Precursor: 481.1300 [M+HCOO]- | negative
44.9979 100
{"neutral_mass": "436.1336", "formula": "C20H25ClN4O3S", "name": "8-{[4-(4-CHLOROPHENYL)PIPERAZIN-1-YL]SULFONYL}-2-ETHYL-1H,2H,3H,4H,5H-PYRROLO[1,2-A][1,4]DIAZEPIN-1-ONE", "smiles": "CCN1CCCn2cc(S(=O)(=O)N3CCN(c4ccc(Cl)cc4)CC3)cc2C1=O", "instrument": "Orbitrap ID-X", "collision_energy": "NCE 15%"}
